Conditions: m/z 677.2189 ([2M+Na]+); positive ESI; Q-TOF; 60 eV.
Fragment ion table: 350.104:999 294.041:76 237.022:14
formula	C15H21NO5S
fragments	350.104 C15H21NNaO5S+; 294.041 C11H13NNaO5S+
smiles	C1c2cc(S(=O)(=O)N(CC(=O)O)C(C)CC)ccc2OC1C
